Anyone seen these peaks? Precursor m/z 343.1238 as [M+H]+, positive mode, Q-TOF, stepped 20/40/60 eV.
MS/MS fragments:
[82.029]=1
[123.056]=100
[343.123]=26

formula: C17H18N4O2S
smiles: COc1ccc(C)cc1-c1csc(NC(=O)c2cnn(C)c2C)n1
name: N-[4-(2-methoxy-5-methylphenyl)-1,3-thiazol-2-yl]-1,5-dimethyl-1H-pyrazole-4-carboxamide
